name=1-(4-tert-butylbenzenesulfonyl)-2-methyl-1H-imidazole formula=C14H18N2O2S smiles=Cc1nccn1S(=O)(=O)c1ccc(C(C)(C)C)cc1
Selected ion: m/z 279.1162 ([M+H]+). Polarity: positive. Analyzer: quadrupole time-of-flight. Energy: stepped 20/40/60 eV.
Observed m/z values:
Strong [> 30 %]:
279.117	197.064	133.102	105.071	91.055	161.108
Medium [5–30 %]:
117.071	115.055	77.040	79.056	103.055	118.078	131.086	151.113
Weak [≤ 5 %]:
93.071
